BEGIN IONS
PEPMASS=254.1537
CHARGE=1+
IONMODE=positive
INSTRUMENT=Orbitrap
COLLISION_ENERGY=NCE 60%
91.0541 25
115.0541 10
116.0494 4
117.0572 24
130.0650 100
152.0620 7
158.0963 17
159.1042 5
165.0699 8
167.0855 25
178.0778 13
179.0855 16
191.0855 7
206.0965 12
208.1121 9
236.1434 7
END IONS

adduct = [M+H]+
neutral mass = 253.1467
precursor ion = C17H20NO+
fragments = 167.0855 C13H11+, 158.0963 C11H12N+, 130.0650 C9H8N+, 117.0572 C8H7N+, 91.0541 C7H7+
formula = C17H19NO
rdbe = 9
groups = alcohol, secondary amine, benzene ring, pyrrolidine
smiles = OC(c1ccccc1)(c1ccccc1)C1CCCN1
